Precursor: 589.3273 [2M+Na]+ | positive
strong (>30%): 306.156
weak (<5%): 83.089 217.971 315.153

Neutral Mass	283.1685
Formula	C17H21N3O
Instrument	Bruker timsTOF Pro 2
Collision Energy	60 eV
Ccs	261.0
